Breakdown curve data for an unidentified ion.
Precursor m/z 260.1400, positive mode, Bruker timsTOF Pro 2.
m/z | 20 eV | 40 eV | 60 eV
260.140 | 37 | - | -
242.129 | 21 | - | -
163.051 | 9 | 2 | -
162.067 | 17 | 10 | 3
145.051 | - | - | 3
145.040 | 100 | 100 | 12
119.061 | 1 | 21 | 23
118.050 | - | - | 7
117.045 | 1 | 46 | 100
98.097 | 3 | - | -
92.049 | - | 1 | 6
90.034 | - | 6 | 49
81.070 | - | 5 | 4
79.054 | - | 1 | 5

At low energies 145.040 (C8H5N2O+) dominates the spectrum; 117.045 (C7H5N2+) does so at high energies.
Q: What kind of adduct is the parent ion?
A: [M+H]+
Q: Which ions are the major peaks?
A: 242.129 C14H16N3O+; 162.067 C8H8N3O+; 145.040 C8H5N2O+; 119.061 C7H7N2+; 117.045 C7H5N2+
Q: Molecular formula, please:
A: C14H17N3O2
Q: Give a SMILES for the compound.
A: O=C(NC1CCCC(O)C1)c1ccc2[nH]cnc2c1
